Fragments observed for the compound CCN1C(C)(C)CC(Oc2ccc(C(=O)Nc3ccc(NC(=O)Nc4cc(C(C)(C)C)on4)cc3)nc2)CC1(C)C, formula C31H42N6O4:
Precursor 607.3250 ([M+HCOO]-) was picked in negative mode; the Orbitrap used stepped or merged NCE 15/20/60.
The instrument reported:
+++ (above 30% of base peak): 227.0692, 561.3175
++ (5-30%): 252.0405, 272.1269, 395.2430, 421.2226
+ (below 5%): 93.0217, 109.0168, 121.0164, 139.0869, 229.1203, 336.0711
